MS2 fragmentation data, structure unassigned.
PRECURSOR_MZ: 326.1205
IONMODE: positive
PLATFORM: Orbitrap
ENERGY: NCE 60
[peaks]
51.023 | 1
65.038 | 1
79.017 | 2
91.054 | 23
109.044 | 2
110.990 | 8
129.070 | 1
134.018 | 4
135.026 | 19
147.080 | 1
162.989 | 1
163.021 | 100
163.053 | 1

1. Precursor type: [M+H]+
2. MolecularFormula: C19H19NO2S
3. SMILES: O=C(CCCc1ccccc1)NCc1ccc(-c2ccsc2)o1
